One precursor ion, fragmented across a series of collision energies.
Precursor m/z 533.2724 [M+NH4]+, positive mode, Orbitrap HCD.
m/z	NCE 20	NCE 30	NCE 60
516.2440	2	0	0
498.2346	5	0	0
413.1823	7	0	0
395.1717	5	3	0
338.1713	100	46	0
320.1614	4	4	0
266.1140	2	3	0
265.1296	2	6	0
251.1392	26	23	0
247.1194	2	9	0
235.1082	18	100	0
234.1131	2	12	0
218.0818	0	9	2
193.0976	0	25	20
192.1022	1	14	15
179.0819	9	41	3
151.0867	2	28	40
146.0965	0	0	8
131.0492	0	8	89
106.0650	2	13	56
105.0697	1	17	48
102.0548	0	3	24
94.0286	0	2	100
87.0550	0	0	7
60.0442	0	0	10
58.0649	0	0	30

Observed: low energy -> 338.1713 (C16H24N3O5+) base peak; high energy -> 94.0286 (C5H4NO+) base peak.
Which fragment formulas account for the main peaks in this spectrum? 338.1713 C16H24N3O5+; 251.1392 C13H19N2O3+; 235.1082 C12H15N2O3+; 234.1131 C13H16NO3+; 193.0976 C10H13N2O2+; 192.1022 C11H14NO2+; 179.0819 C9H11N2O2+; 151.0867 C8H11N2O+
Proposed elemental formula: C25H33N5O7
Write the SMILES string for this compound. CCC(NC(=O)CC(NC(=O)C(CO)NC(=O)C(CC)NC(=O)c1ccc[nH]1)c1ccccc1)C(=O)O
Name: Asterinin D
Primary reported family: Asteraceae
